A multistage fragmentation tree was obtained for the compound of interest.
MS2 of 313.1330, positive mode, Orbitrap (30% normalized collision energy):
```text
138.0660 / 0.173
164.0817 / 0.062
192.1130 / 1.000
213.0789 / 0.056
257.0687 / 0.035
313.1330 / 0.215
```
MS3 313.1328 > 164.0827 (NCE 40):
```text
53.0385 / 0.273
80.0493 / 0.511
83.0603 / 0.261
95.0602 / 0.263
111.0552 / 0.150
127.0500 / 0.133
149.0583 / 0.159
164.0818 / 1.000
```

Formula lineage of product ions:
C13H21N4O3S+ -(C5H11NO2S)-> C8H10N3O+
{"adduct": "[M+H]+", "formula": "C13H20N4O3S", "smiles": "COc1nccnc1N1CCCC(NS(=O)(=O)C2CC2)C1"}
